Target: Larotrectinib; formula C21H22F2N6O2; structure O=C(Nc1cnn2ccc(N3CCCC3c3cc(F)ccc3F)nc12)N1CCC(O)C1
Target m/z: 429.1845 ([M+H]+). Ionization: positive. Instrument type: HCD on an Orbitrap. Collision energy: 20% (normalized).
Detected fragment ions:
TALL (30-100%): 429.1842 [C21H23F2N6O2+] | MEDIUM (5-30%): 88.0751 [C4H10NO+] 223.1603 224.1635 342.1151 | SHORT (0-5%): 70.0647 [C4H8N+] 114.0543 [C5H8NO2+]
